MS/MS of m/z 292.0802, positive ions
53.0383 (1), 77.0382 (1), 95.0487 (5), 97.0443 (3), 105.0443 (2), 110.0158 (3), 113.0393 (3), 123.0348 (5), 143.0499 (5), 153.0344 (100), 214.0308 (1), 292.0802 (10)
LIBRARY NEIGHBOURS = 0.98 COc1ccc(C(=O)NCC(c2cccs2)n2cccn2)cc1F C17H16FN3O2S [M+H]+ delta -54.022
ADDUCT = [M+H-H2O]+
NEUTRAL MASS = 309.0835
FORMULA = C15H16FNO3S
FRAGMENTS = 153.0344 C8H6FO2+
SMILES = c1ccc(C(C)(O)CNC(=O)c2ccc(OC)c(F)c2)s1
INSTRUMENT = Orbitrap ID-X
COLLISION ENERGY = merged NCE 20/30/60
